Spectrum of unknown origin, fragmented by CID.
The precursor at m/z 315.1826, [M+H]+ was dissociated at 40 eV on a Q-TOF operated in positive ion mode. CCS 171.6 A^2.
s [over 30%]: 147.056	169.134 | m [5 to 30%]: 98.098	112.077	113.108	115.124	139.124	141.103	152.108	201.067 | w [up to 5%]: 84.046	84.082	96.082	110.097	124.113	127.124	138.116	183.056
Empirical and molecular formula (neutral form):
C17H22N4O2
Can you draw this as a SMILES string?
CC1CN(C(=O)CCn2cnc3ccccc3c2=O)CC(C)N1
